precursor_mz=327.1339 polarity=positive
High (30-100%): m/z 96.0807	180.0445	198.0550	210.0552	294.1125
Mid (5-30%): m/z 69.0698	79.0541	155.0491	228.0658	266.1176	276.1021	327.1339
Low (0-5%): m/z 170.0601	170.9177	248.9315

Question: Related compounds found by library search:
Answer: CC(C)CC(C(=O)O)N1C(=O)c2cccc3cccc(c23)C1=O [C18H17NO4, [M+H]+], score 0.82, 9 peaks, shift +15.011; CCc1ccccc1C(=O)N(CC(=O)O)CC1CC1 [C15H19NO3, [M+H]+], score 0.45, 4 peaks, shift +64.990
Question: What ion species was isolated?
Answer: [M+H]+
Question: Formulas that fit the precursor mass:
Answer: C18H18N2O4 (-0.1 ppm), C13H21F3N2O2S (-2.9 ppm), C12H19N6O3P (+3.1 ppm); 26 CHNOPSFCl formulas within 5 ppm
Question: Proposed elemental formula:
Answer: C18H18N2O4
Question: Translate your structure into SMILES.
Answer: O=C(CCCCCN1C(=O)c2cccc3cccc(c23)C1=O)NO
Question: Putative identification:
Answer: scriptaid
Question: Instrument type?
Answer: Orbitrap ID-X
Question: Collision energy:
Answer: NCE 15/20/60 merged
